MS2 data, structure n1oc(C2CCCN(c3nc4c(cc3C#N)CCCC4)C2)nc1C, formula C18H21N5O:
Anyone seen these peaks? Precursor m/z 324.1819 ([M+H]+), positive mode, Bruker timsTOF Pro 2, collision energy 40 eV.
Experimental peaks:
BIG PEAKS at m/z 250.1346 / 240.1501 [C15H18N3+] / 212.1187 [C13H14N3+] / 200.1188 [C12H14N3+] / 186.1033 [C11H12N3+] / 175.0872 / 151.0870 [C8H11N2O+].
MID-SIZE PEAKS at m/z 324.1828 [C18H22N5O+] / 268.1467 [C16H18N3O+] / 266.1293 [C16H16N3O+] / 251.1312 [C15H15N4+] / 238.1341 [C15H16N3+] / 223.1225 [C15H15N2+] / 198.1046 [C12H12N3+] / 174.1034 [C10H12N3+] / 172.0896 / 157.0768 [C10H9N2+] / 125.0713 [C6H9N2O+] / 94.0657 / 67.0552 [C5H7+].
CCS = 176.1
